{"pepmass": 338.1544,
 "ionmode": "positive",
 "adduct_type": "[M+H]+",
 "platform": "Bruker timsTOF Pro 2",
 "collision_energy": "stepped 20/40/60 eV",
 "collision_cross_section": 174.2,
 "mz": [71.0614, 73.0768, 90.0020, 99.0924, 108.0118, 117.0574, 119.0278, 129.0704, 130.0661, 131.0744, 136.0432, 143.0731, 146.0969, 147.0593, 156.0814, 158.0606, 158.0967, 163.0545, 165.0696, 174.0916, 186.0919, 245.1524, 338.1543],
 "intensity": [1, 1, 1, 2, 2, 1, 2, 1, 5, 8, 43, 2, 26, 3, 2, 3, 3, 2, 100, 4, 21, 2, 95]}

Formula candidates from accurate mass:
C16H20F5NO (+1.8 ppm), C14H17F2N7O (+2.5 ppm), C16H23N3O3S (+3.3 ppm), C11H21F2N7OS (-7.5 ppm); 46 CHNOPSFCl formulas within 10 ppm
State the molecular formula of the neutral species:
C16H23N3O3S
Give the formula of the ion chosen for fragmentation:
C16H24N3O3S+
Major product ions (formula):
186.0919 C12H12NO+; 146.0969 C10H12N+; 136.0432 C4H10NO2S+
Library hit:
N-(2-{12-oxo-10,13-diazatricyclo[7.4.1.0,5,14]tetradeca-1,3,5(14)-trien-10-yl}ethyl)ethane-1-sulfonamide
Annotated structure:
CCS(=O)(=O)NCCN1CC(=O)Nc2cccc3c2C1CCC3
